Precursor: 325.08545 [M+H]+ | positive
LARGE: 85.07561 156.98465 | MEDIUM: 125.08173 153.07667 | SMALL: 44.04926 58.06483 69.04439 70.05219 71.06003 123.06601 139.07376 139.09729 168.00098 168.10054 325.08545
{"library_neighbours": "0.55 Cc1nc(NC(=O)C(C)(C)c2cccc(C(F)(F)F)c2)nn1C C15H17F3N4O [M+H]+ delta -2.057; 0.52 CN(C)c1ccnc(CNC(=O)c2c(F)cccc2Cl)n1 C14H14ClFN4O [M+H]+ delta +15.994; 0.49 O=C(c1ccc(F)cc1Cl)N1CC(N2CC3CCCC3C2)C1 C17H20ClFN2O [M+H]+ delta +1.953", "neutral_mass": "324.0789", "formula": "C14H14ClFN4O2", "fragments": "156.98465 C7H3ClFO+; 153.07667 C6H9N4O+; 125.08173 C5H9N4+", "smiles": "COc1ncc(NC(=O)c2ccc(F)cc2Cl)c(N(C)C)n1", "instrument": "Orbitrap ID-X", "collision_energy": "60% (normalized)"}
